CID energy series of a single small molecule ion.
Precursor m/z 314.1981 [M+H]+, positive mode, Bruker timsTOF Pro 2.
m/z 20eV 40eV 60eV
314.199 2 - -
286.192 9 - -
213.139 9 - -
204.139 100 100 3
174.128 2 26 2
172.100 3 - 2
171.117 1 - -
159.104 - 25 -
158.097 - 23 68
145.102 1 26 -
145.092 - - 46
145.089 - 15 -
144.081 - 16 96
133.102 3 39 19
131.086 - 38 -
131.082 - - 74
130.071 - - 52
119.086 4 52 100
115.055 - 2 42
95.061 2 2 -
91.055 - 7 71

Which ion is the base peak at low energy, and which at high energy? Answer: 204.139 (C13H18NO+) and 119.086 (C9H11+), respectively.
1. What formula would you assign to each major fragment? 204.139 C13H18NO+, 174.128 C12H16N+, 159.104 C11H13N+, 158.097 C11H12N+, 145.102 C11H13+, 145.089 C10H11N+, 144.081 C10H10N+, 133.102 C10H13+
2. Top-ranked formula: C17H23N5O
3. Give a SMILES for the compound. Cc1ccc(C2CN(Cc3nnnn3C3CC3)CCO2)c(C)c1
